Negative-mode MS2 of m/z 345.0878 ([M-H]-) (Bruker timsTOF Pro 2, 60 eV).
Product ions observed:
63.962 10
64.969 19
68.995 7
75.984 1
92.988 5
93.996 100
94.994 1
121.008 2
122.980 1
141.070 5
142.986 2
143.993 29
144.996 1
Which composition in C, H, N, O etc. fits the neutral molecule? C15H17F3N2O2S. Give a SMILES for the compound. CN(CCc1cccc2ccccc12)S(=O)(=O)NCC(F)(F)F. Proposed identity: {methyl[2-(naphthalen-1-yl)ethyl]sulfamoyl}(2,2,2-trifluoroethyl)amine.
